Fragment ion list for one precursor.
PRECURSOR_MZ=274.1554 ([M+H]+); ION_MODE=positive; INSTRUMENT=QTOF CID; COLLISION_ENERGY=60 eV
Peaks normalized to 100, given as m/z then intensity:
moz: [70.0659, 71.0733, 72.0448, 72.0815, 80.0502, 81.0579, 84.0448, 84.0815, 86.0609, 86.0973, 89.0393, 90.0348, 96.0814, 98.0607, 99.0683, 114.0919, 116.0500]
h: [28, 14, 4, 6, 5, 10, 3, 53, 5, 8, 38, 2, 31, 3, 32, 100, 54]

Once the [M+H]+ adduct is accounted for, M = 274.1554 - 1.0073 = 273.1481 Da.
12 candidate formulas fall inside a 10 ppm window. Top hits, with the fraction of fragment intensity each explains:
C8H19N9S -1.1 ppm, 85%
C15H19N3O2 +1.5 ppm, 100%
C12H20FN3O3 -2.7 ppm, 86%
C13H24NO3P -4.6 ppm, 76%
C8H16FN9O +7.1 ppm, 86%
Most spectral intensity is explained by C15H19N3O2; it sits at +1.5 ppm with RDBE 8.
So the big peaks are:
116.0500 C8H6N+, loss of C7H14N2O2
114.0919 C6H12NO+, loss of C9H8N2O
99.0683 C5H9NO+, loss of C10H11N2O
96.0814 C6H10N+, loss of C9H10N2O2
89.0393 C7H5+, loss of C8H15N3O2
84.0815 C5H10N+, loss of C10H10N2O2
70.0659 C4H8N+, loss of C11H12N2O2
Fragment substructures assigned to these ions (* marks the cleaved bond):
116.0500 *Cc1cccc(C#N)c1
114.0919 *CN1CCOC(C)C1
99.0683 *N1CCOC(C)C1
89.0393 *Cc1cccc(*)c1
Candidate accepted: CC1CN(CC(=O)NCc2cccc(C#N)c2)CCO1, C15H19N3O2.
